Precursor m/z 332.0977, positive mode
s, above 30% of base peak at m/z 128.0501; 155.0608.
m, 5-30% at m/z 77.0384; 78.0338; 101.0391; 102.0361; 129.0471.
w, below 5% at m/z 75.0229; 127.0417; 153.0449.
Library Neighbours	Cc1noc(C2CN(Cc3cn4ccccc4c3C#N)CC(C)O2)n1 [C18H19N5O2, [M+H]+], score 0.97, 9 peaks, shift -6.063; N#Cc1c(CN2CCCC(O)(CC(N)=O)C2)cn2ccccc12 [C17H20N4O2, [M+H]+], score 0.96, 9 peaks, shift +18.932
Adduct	[M+H]+
Neutral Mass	331.0892
Formula	C18H13N5S
Fragments	155.0608 C10H7N2+, 128.0501 C9H6N+, 101.0391 C8H5+
Diagnostic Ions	77.0384 = phenyl
Groups	nitrile, thioether, benzene ring, pyridine
Smiles	c1cccc2c(C#N)c(CSc3nnc(-c4ccccc4)[nH]3)cn12
Instrument	Bruker timsTOF Pro 2
Collision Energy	60 eV
Ccs	177.7
